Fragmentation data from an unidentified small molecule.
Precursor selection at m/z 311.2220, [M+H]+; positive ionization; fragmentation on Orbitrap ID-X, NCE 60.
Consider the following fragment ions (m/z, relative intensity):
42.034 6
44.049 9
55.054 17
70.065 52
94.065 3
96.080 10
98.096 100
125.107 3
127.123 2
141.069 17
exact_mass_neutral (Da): 310.2157. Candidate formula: C19H26N4. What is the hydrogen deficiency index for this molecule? 9. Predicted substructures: tertiary amine, benzene ring, piperidine, imidazole. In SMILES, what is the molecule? CN1CCC(N2CC(n3c(C4CC4)nc4ccccc43)C2)CC1.
